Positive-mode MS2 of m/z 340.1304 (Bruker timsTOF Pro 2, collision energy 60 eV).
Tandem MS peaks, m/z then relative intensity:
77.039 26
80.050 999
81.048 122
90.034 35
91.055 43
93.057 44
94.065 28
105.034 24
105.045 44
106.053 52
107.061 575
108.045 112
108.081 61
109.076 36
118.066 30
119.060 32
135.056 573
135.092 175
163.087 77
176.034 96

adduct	[M+H]+
neutral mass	339.1219
precursor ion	C18H18N3O4+
fragments	135.056 C7H7N2O+, 107.061 C6H7N2+, 80.050 C5H6N+
formula	C18H17N3O4
rdbe	12
groups	carboxylic acid; amide; benzene ring; furan; pyrazole
smiles	CCn1cc(C(=O)Nc2ccc3oc(C(=O)O)cc3c2)c(C2CC2)n1
